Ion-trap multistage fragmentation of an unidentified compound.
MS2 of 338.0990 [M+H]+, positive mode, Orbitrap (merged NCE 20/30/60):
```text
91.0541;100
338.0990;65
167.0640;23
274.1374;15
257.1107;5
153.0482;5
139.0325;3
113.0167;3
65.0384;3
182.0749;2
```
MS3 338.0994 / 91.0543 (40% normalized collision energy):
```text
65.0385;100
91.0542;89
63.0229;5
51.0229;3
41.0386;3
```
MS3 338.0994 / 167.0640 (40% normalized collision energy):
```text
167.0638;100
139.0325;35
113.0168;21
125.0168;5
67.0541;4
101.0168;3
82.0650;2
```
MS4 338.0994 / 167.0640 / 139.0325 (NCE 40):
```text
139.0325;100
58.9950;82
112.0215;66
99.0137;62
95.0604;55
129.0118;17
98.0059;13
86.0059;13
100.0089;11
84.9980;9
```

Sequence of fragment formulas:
C15H20N3O2S2+, minus C8H13N3O2S2 gives C7H7+
C15H20N3O2S2+, minus C7H9NO2S gives C8H11N2S+, minus C2H4 gives C6H7N2S+
Which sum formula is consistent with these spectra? C15H19N3O2S2
Deduced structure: n1ccsc1N1CCCC1CNS(=O)(=O)Cc1ccccc1
